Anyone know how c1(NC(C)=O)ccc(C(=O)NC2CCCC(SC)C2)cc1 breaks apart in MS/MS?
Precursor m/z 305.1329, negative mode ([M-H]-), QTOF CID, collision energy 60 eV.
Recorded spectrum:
s, >30%: 133.0533, 92.0506, 118.0295. m, 5-30%: 203.0824, 161.0718, 135.0560, 117.0457, 91.0424. w, <5%: 159.0555, 257.1312, 215.1185, 160.0765, 229.0983, 118.0656, 177.0668, 147.0689.
Collision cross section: 186.1
